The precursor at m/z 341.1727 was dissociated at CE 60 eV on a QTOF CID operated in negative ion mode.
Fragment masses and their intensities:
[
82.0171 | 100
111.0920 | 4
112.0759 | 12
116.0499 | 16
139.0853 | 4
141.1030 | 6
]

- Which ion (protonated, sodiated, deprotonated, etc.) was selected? [M-H]-
- Possible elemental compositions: C14H26ClF3N4 (+0.5 ppm), C12H23ClN10 (+1.2 ppm), C17H22N6O2 (-1.3 ppm), C11H28Cl2N8 (-4.2 ppm), C15H27N4O3P (-6.1 ppm); 44 CHNOPSFCl formulas within 10 ppm
- Candidate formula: C17H22N6O2
- Give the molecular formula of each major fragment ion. 141.1030 C7H13N2O-; 112.0759 C6H10NO-; 111.0920 C6H11N2-
- Annotated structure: CC(C)C1C(=O)NCCN1C(=O)Nc1cn(Cc2ccccc2)nn1
